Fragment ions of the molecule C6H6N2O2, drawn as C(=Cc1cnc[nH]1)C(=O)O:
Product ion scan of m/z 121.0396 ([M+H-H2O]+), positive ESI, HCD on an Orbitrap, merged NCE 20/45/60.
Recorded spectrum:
66.0337 283
80.0245 64
93.0446 580 C5H5N2+
121.0395 999 C6H5N2O+
